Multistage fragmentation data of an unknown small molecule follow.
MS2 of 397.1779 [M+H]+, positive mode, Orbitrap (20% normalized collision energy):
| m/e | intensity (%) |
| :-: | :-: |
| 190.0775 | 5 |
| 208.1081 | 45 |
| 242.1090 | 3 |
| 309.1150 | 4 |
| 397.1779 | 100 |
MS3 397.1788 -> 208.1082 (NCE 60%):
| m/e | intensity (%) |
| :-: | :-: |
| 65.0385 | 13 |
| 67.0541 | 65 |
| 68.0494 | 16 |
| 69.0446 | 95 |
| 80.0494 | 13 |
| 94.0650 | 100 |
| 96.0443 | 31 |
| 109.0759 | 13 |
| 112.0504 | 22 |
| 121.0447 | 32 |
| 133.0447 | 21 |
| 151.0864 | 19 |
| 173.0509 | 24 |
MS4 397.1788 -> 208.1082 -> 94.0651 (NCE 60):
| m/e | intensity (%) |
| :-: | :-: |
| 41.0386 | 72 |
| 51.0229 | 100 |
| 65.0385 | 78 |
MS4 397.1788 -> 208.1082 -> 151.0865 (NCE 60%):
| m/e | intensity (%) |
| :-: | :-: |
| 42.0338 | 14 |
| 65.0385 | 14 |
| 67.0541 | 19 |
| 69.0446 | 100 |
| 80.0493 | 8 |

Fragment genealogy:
C20H22FN6O2+ -(C10H8FN3)-> C10H14N3O2+ -(C2H3NO)-> C8H11N2O+
1. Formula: C20H21FN6O2
2. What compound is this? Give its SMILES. Cn1c(N2CCC(Nc3nccc(-c4ccccc4F)n3)C2)cc(=O)n(C)c1=O
